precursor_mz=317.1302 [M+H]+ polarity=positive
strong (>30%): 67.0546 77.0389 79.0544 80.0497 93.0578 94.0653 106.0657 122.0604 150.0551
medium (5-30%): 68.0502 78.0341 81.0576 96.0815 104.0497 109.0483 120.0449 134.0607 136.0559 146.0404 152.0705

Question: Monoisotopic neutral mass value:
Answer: 316.1223
Question: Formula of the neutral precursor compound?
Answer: C17H17FN2O3
Question: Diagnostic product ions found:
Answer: 77.0389 = phenyl
Question: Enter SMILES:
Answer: c1cc2c(cc1F)N(C(=O)c1coc(C3CCOCC3)n1)CC2
Question: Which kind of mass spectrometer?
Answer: Bruker timsTOF Pro 2
Question: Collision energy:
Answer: 60 eV
Question: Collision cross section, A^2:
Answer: 174.8
